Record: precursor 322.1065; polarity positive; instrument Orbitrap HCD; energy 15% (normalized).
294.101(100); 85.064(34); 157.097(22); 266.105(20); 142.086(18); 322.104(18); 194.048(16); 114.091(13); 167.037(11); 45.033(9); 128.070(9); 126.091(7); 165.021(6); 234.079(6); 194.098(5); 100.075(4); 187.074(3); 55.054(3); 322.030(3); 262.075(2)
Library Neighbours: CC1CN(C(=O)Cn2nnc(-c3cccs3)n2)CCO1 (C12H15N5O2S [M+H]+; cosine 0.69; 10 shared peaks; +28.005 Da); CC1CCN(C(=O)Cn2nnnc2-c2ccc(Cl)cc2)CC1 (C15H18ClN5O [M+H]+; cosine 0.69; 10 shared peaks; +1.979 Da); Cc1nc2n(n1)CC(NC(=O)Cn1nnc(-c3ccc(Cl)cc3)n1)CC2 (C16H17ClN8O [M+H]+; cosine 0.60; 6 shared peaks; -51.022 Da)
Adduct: [M+H]+
Formula: C14H16ClN5O2
Groups: amide, methoxy, benzene ring, aryl chloride
Smiles: COC1(C)CN(C(=O)Cn2nnc(-c3ccc(Cl)cc3)n2)C1
